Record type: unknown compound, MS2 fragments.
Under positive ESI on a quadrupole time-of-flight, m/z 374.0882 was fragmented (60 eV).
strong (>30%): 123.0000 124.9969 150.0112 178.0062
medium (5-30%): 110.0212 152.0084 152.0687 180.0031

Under [M+H]+, neutral M equals 374.0882 - 1.0073 = 373.0809 Da.
Formula: C16H15ClF3N3O2, +1.2 ppm, RDBE 9 (one of 137 candidates at 10 ppm).
Observed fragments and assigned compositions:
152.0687 C6H9F3N+, loss of C10H7ClN2O2
110.0212 C3H3F3N+, loss of C13H13ClN2O2
Putative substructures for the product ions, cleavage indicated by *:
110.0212 *CN(*)CC(F)(F)F
Identified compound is 5-chloro-N-[2-oxo-1-(2,2,2-trifluoroethyl)piperidin-3-yl]-1H-indole-2-carboxamide; C16H15ClF3N3O2; O=C(NC1CCCN(CC(F)(F)F)C1=O)c1cc2cc(Cl)ccc2[nH]1
